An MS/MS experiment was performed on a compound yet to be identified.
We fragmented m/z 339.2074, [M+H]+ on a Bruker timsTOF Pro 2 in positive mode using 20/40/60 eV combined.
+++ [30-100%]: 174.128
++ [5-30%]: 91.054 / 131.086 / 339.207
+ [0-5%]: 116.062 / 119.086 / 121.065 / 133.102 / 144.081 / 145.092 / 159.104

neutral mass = 338.1994
precursor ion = C21H27N2O2+
fragments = 174.128 C12H16N+, 144.081 C10H10N+, 131.086 C10H11+, 121.065 C8H9O+, 91.054 C7H7+
diagnostic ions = 91.054 = benzyl/tropylium
formula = C21H26N2O2
groups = amide, methoxy, tertiary amine, benzene ring
smiles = COc1ccccc1CNC(=O)C(C)N1CCc2cc(C)ccc2C1
name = N-[(2-methoxyphenyl)methyl]-2-(6-methyl-1,2,3,4-tetrahydroisoquinolin-2-yl)propanamide
